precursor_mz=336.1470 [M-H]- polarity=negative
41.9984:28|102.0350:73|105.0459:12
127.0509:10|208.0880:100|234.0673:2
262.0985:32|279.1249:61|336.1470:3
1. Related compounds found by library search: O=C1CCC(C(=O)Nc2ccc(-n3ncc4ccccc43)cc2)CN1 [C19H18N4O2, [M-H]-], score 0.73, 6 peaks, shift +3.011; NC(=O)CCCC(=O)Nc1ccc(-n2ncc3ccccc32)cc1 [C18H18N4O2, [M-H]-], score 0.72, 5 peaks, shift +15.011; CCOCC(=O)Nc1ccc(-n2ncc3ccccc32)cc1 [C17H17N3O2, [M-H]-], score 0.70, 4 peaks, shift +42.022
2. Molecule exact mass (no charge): 337.1539
3. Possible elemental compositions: C9H21FN9O2P (+0.9 ppm), C18H19N5O2 (+1.2 ppm), C10H23N7O4S (+3.1 ppm), C10H23F4N5OS (-4.9 ppm); 19 CHNOPSFCl formulas within 5 ppm
4. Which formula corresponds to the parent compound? C18H19N5O2
5. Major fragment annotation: 279.1249 C16H15N4O-; 262.0985 C16H12N3O-; 208.0880 C13H10N3-; 127.0509 C5H7N2O2-; 102.0350 C7H4N-; 41.9984 CNO-
6. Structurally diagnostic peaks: 41.9984 = cyanate
7. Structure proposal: O=C(CCNC(=O)NC)Nc1ccc(-n2ncc3ccccc32)cc1
8. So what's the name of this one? N-[4-(1H-indazol-1-yl)phenyl]-3-[(methylcarbamoyl)amino]propanamide
9. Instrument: Orbitrap ID-X, MSn scans merged into one pseudo-MS2
10. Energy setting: stepped or merged NCE 15/20/40/60
